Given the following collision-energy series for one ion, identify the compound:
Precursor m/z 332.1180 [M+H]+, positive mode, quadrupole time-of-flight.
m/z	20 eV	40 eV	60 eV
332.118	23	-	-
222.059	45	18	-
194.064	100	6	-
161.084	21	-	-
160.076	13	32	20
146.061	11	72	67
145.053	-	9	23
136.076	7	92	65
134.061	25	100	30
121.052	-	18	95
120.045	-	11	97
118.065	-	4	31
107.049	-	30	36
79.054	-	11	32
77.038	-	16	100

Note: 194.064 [C10H12NOS+] is the top peak at low CE, replaced by 77.038 [C6H5+] once the energy is high.
Question: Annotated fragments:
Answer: 222.059 C11H12NO2S+; 194.064 C10H12NOS+; 160.076 C10H10NO+; 146.061 C9H8NO+; 136.076 C8H10NO+; 134.061 C8H8NO+; 120.045 C7H6NO+; 118.065 C8H8N+
Question: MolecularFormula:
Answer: C15H17N5O2S
Question: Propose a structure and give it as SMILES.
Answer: C=CCn1nnnc1SC1CCN(c2ccccc2OC)C1=O
